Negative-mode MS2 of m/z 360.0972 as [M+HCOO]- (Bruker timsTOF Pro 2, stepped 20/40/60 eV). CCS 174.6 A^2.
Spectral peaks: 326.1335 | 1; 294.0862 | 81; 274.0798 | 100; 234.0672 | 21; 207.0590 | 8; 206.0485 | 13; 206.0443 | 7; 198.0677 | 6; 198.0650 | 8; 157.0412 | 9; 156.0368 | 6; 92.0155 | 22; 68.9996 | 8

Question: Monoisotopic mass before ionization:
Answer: 315.0995
Question: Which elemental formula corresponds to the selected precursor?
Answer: C15H14F4N3O3-
Question: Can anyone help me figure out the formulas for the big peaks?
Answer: 294.0862 C14H11F3N3O-, 274.0798 C14H10F2N3O-, 198.0677 C11H8N3O-
Question: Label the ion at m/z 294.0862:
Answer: C14H11F3N3O-
Question: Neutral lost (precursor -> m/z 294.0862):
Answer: CH3FO2
Question: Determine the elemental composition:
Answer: C14H13F4N3O
Question: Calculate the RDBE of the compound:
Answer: 8
Question: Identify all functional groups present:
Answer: amide; tertiary amine; nitrile; benzene ring; pyrrolidine; trifluoromethyl; aryl fluoride
Question: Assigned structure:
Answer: c1cc(F)c(CN2CC(C(N)=O)C(C(F)(F)F)C2)cc1C#N
